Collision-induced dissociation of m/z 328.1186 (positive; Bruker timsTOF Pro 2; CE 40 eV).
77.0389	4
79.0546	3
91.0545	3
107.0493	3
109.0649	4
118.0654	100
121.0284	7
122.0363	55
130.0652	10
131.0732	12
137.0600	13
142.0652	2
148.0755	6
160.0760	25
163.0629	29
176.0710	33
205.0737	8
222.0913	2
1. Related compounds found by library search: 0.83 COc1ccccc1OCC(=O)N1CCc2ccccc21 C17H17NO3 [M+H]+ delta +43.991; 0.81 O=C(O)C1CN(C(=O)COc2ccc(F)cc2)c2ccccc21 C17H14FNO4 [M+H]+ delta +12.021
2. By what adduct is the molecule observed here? [M+H]+
3. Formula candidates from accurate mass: C18H17NO5 (+2.0 ppm), C9H22N5O4PS (-5.2 ppm), C11H20ClF2N5S (+5.3 ppm), C13H17F4NO4 (+6.0 ppm), C13H23F2NO2S2 (-7.7 ppm); 52 CHNOPSFCl formulas within 10 ppm
4. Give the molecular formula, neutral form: C18H17NO5
5. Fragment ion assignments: 176.0710 C10H10NO2+, 122.0363 C7H6O2+, 118.0654 C8H8N+
6. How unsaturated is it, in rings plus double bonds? 11
7. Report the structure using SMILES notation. COc1ccccc1OCC(=O)N1CC(C(=O)O)c2ccccc21
